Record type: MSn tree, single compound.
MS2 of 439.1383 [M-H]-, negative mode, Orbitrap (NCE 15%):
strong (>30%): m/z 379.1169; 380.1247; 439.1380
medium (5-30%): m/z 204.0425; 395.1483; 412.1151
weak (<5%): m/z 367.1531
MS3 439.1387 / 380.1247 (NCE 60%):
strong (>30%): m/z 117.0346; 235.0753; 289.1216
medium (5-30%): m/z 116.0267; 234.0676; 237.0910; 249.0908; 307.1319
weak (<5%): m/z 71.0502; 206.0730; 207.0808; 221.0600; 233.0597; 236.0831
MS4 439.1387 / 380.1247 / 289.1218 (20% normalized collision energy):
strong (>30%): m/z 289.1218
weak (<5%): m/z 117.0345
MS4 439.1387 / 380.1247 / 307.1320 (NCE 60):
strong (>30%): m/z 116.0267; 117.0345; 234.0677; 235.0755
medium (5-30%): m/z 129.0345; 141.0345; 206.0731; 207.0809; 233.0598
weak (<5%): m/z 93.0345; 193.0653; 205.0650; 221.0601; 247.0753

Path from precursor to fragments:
C24H23O8-, minus C2H3O2 gives C22H20O6-, minus C2H3O4 gives C20H17O2-
C24H23O8-, minus C2H3O2 gives C22H20O6-, minus C2HO3 gives C20H19O3-
1. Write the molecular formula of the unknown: C24H24O8
2. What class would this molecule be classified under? Fatty Acyls / Fatty acid esters
3. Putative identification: Butyrolactone III
4. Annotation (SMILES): COC(=O)C1(Cc2ccc(O)c(CC3OC3(C)C)c2)OC(=O)C(O)=C1c1ccc(O)cc1
